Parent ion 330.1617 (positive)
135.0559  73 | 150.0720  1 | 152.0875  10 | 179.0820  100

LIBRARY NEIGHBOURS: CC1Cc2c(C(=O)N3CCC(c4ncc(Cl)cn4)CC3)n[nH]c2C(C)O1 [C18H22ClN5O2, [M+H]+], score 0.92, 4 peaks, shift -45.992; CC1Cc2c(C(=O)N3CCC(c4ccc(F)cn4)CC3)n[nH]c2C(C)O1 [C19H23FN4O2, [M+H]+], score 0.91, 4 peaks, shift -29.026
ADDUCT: [M+H]+
FORMULA: C18H20FN3O2
FRAGMENTS: 179.0820 C9H11N2O2+, 152.0875 C9H11FN+
SMILES: CC1Cc2c(C(=O)N3CCc4cccc(F)c4C3)n[nH]c2C(C)O1
INSTRUMENT: Bruker timsTOF Pro 2
COLLISION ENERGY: 40 eV
CCS: 176.3
